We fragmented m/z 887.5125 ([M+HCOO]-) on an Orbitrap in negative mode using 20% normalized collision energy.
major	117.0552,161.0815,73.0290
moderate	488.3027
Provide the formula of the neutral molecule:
C43H74N2O14
Major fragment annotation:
161.0815 C7H13O4-, 117.0552 C5H9O3-, 73.0290 C3H5O2-
Is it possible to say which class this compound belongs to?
Organic oxygen compounds > Organooxygen compounds > Carbohydrates and carbohydrate conjugates
Moieties:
lactone; aldehyde; alcohol; methoxy; tertiary amine; glycoside
Give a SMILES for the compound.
CN(C)C1C(O)C(OC2C(CC=O)CC(C)C(OC3CCC(N(C)C)C(C)O3)C=CC=CCC(C)OC(=O)CC(O)C2OC)OC(C)C1OC1CC(C)(O)C(O)C(C)O1
Name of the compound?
Spiramycin
What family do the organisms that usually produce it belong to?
Streptomycetaceae
